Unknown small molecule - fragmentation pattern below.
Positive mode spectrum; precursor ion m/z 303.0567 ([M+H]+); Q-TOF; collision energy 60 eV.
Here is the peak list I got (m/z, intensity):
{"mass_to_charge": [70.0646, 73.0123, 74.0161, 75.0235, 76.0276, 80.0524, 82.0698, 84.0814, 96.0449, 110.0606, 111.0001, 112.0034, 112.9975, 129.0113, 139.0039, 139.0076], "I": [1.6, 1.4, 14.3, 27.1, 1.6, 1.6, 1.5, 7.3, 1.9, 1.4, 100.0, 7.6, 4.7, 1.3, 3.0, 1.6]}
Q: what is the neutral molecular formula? C12H15ClN2O3S. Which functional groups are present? lactam; sulfonamide; benzene ring; aryl chloride. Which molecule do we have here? 2-chloro-N-(2-methyl-6-oxopiperidin-3-yl)benzene-1-sulfonamide. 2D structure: CC1NC(=O)CCC1NS(=O)(=O)c1ccccc1Cl.
